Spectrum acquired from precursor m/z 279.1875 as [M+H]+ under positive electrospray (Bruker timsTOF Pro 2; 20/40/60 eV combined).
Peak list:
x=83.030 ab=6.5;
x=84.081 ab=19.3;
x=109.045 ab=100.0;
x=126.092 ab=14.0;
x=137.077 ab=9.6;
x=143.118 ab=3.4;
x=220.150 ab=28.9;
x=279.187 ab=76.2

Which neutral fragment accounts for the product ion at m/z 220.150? C2H5NO. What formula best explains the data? C16H23FN2O. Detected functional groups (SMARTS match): amide, tertiary amine, benzene ring, piperidine, aryl fluoride. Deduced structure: Fc1ccc(C(C)CN2CCCC(NC(C)=O)C2)cc1.
